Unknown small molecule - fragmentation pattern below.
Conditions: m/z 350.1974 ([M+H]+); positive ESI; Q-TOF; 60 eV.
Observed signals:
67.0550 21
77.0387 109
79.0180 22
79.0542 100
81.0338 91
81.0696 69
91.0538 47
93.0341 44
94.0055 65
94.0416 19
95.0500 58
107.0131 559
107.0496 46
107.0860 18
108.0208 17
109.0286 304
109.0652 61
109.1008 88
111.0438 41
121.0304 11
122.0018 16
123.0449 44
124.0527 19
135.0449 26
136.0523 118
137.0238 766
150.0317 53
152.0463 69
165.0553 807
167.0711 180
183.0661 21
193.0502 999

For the [M+H]+ case the neutral comes to 350.1974 - 1.0073 = 349.1901 Da.
27 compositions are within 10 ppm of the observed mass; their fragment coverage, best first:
C19H27NO5 +3.4 ppm, 99%
C17H29F2NO2S +4.1 ppm, 88%
C17H24FN5O2 -3.7 ppm, 79%
C18H28N3O2P -5.1 ppm, 79%
Since C19H27NO5 explains more fragment intensity than any rival, it was chosen (+3.4 ppm, RDBE 7).
How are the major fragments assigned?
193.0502 C10H9O4+, loss of C9H19NO
167.0711 C9H11O3+, loss of C10H17NO2
165.0553 C9H9O3+, loss of C10H19NO2
137.0238 C7H5O3+, loss of C12H23NO2
136.0523 C8H8O2+, loss of C11H20NO3
109.0286 C6H5O2+, loss of C13H23NO3
107.0131 C6H3O2+, loss of C13H25NO3
79.0542 C6H7+, loss of C13H21NO5
77.0387 C6H5+, loss of C13H23NO5; phenyl
Result: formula C19H27NO5, SMILES COc1cc(C(=O)NCC2(OC)CCC(C)CC2)cc2c1OCCO2
